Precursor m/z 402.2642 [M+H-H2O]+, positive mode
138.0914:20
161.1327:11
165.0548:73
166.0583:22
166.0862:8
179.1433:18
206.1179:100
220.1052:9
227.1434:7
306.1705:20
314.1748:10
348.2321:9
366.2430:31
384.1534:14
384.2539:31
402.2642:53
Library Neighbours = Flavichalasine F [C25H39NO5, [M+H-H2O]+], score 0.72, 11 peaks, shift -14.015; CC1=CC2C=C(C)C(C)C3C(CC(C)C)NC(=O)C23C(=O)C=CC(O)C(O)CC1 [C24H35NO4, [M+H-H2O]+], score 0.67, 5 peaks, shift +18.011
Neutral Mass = 419.2672
Formula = C24H37NO5
Precursor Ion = C24H36NO4+
Np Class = Alkaloids > Pseudoalkaloids
Groups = lactam; ketone; alcohol
Smiles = CC1=CC2C=C(C)C(C)C3C(CC(C)C)NC(=O)C23C(=O)CC(O)C(O)C(O)CC1
Main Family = Trichocomaceae
Instrument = Orbitrap ID-X
Collision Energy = NCE 15
